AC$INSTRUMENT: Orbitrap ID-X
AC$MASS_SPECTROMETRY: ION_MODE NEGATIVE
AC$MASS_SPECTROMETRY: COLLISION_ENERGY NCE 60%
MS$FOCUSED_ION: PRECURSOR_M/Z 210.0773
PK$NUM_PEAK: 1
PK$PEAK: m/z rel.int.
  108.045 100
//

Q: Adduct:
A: [M-H]-
Q: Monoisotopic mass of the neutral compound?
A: 211.0845
Q: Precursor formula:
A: C10H12NO4-
Q: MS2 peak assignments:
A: 108.045 C6H6NO-
Q: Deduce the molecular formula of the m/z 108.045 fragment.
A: C6H6NO-
Q: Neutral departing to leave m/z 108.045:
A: C4H6O3
Q: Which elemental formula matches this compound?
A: C10H13NO4
Q: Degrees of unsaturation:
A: 5
Q: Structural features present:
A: carboxylic acid; alcohol; pyridine
Q: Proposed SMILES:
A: Cc1ccn(CC(C)(O)C(=O)O)c(=O)c1
